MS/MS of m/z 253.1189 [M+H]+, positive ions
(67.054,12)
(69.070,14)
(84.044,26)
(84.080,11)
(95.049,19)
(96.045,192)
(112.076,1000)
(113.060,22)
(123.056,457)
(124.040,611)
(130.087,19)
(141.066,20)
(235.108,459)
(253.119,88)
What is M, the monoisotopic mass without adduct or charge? 252.1110. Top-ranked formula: C12H16N2O4. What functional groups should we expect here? carboxylic acid, amide. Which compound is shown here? (1R,3S)-3-[2-(5-methyl-1,2-oxazol-3-yl)acetamido]cyclopentane-1-carboxylic acid. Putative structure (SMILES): C1(C(=O)O)CCC(NC(=O)Cc2cc(C)on2)C1. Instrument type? Bruker timsTOF Pro 2. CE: stepped 20/40/60 eV. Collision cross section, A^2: 155.6.
